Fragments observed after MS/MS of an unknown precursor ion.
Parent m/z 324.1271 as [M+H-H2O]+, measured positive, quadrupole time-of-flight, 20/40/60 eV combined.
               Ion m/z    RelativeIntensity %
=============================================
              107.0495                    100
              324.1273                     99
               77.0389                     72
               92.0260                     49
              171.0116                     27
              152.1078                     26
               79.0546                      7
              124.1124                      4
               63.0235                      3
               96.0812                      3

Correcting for [M+H-H2O]+, the parent compound comes out at 324.1271 + 17.0033 = 341.1304 Da.
53 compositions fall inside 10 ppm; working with C16H23NO5S (+2.0 ppm; RDBE 6).
Interpretation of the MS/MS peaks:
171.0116 C7H7O3S+, loss of C9H15NO
152.1078 C9H14NO+, loss of C7H8O3S
124.1124 C8H14N+, loss of C8H8O4S
107.0495 C7H7O+, loss of C9H15NO3S
92.0260 C6H4O+, loss of C10H18NO3S
79.0546 C6H7+, loss of C10H15NO4S
77.0389 C6H5+, loss of C10H17NO4S; phenyl
What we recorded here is 4-[1-(3-methoxybenzenesulfonyl)piperidin-2-yl]butanoic acid, with formula C16H23NO5S and SMILES COc1cccc(S(=O)(=O)N2CCCCC2CCCC(=O)O)c1.
